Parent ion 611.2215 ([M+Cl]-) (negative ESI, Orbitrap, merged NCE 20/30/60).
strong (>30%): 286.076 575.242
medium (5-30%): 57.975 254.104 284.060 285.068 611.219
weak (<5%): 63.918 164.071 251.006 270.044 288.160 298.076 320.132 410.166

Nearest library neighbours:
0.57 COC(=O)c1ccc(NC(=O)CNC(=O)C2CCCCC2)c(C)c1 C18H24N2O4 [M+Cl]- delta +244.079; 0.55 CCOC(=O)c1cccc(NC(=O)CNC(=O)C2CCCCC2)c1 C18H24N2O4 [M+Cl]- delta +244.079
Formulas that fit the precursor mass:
C30H36N6O4S (+0.4 ppm), C38H32N4O2 (-0.7 ppm), C37H36O6 (+1.6 ppm); 247 CHNOPSFCl formulas within 5 ppm
What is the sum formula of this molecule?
C30H36N6O4S
Annotate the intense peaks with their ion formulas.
575.242 C30H35N6O4S-, 254.104 C13H12N5O-
Rings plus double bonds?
16
Deduced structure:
CCOC(=O)c1cccc(NC(=O)CCCCCCCSc2nnc(Cc3nn(C)c(=O)c4ccccc34)n2C)c1
Name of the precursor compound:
IL-15-IN-1
